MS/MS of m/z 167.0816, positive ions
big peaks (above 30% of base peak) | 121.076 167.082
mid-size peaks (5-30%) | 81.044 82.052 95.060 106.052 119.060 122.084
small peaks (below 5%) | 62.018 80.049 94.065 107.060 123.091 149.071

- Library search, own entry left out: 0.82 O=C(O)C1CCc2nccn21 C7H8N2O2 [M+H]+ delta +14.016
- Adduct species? [M+H]+
- Formulas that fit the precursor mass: C8H10N2O2 (+0.6 ppm)
- Composition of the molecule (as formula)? C8H10N2O2
- Exercise: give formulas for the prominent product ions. 121.076 C7H9N2+, 119.060 C7H7N2+, 106.052 C6H6N2+, 82.052 C4H6N2+, 81.044 C4H5N2+
- How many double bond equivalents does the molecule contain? 5
- SMILES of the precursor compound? O=C(O)C1CCn2ccnc2C1
- Which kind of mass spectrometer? Orbitrap ID-X
- CE: 45% (normalized)
